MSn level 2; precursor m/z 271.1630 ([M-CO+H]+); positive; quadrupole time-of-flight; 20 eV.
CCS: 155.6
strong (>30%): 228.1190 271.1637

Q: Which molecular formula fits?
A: C15H20F2N2O2
Q: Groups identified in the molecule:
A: lactam, tertiary amine, benzene ring, piperazine
Q: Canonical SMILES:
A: Cc1ccccc1C1C(=O)NCCN1CCOCC(F)F
